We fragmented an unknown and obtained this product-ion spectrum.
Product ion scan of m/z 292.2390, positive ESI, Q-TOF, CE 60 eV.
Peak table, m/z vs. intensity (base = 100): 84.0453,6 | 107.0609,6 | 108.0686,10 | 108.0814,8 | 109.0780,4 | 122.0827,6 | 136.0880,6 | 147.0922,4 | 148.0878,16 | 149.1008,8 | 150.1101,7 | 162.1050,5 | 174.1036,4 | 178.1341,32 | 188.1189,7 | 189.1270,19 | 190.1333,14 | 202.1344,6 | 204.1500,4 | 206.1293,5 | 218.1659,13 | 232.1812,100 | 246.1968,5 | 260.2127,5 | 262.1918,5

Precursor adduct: [M+H]+. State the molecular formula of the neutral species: C17H29N3O. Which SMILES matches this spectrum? CCCCc1nc(C)cc(N2CCC(CO)(CCC)C2)n1.
